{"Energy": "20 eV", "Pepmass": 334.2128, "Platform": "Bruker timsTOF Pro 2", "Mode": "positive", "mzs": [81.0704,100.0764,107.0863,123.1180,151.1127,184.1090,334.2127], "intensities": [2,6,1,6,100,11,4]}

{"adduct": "[M+H]+", "formula": "C18H27N3O3", "diagnostic_ions": "100.0764 = methylene-morpholinium", "rdbe": "7", "smiles": "Cc1noc(C2C(C)OCCN2C(=O)C=C2CCC(C)(C)CC2)n1"}
